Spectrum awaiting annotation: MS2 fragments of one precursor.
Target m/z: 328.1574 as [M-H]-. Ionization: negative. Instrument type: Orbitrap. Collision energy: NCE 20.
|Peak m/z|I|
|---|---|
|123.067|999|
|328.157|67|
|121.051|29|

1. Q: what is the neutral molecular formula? C17H20FN5O
2. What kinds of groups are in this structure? urea, benzene ring, aryl fluoride
3. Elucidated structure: O=C(NCC1(Cc2ccc(F)cc2)CC1)N1CCn2ncnc2C1
